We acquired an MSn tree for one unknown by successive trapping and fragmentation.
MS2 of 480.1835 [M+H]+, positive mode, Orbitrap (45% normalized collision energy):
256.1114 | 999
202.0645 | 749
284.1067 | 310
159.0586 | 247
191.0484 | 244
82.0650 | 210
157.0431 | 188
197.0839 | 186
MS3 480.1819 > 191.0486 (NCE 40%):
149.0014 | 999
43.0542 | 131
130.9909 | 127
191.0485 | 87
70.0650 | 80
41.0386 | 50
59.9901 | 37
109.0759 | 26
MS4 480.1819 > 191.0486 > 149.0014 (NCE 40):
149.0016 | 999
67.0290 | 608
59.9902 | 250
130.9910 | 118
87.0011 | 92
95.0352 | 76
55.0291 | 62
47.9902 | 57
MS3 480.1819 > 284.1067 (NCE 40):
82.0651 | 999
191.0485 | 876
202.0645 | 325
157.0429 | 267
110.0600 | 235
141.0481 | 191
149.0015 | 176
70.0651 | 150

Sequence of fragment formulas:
C22H31ClN5O3S+ -(C16H20ClN3)-> C6H11N2O3S+ -(C3H6)-> C3H5N2O3S+
Question: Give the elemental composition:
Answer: C22H30ClN5O3S
Question: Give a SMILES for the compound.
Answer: CC(C)n1cnc(S(=O)(=O)N2CCC(C(=O)N3CCN(c4cccc(Cl)c4)CC3)CC2)c1
Question: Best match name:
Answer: 1-(3-CHLOROPHENYL)-4-(1-{[1-(PROPAN-2-YL)-1H-IMIDAZOL-4-YL]SULFONYL}PIPERIDINE-4-CARBONYL)PIPERAZINE
